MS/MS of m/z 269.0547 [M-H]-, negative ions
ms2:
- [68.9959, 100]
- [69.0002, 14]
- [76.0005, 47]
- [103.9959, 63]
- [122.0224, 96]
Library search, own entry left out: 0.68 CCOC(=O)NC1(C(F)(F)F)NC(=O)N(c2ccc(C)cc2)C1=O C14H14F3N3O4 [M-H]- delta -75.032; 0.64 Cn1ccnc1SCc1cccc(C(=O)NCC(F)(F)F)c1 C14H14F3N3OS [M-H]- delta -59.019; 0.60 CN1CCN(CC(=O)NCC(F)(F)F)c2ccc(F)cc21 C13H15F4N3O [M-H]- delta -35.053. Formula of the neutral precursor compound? C12H9F3N2O2. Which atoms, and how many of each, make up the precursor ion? C12H8F3N2O2-. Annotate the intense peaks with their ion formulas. 103.9959 C3F2NO-, 76.0005 C2F2N-, 68.9959 CF3-. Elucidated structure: O=C(NCC(F)(F)F)c1cc(-c2ccccc2)no1. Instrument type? Bruker timsTOF Pro 2. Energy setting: 40 eV. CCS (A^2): 158.5.
